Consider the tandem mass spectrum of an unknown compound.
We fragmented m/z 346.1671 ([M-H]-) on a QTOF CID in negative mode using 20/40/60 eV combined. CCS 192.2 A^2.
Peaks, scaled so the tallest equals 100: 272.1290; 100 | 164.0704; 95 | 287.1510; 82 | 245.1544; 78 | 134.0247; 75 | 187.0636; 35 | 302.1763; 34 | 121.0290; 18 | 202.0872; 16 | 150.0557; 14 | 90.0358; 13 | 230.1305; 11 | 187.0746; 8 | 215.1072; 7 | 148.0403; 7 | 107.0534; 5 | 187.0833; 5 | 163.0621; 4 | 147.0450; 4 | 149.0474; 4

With [M-H]- as the ion type, we get M = 346.1671 + 1.0073 = 347.1744.
Against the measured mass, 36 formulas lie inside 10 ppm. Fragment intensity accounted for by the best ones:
C12H25N7O3S +1.2 ppm, 93%
C19H25NO5 +3.2 ppm, 99%
C17H22FN5O2 -4.0 ppm, 98%
C13H26N5O4P +6.2 ppm, 97%
C12H22FN7O4 +7.6 ppm, 97%
Selected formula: C19H25NO5 (error +3.2 ppm, RDBE 8).
Subformula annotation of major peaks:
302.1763 C18H24NO3-, loss of carbon dioxide (CO2)
287.1510 C17H21NO3-, loss of C2H3O2
272.1290 C16H18NO3-, loss of C3H6O2
202.0872 C12H12NO2-, loss of C7H12O3
164.0704 C9H10NO2-, loss of C10H14O3
134.0247 C7H4NO2-, loss of C12H20O3
121.0290 C7H5O2-, loss of C12H19NO3
Cleaved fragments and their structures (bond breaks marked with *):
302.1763 *C1(C(=O)N(C)Cc2ccc(OC)cc2OC)CC2(CCC2)C1
Output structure COc1ccc(CN(C)C(=O)C2(C(=O)O)CC3(CCC3)C2)c(OC)c1, formula C19H25NO5.
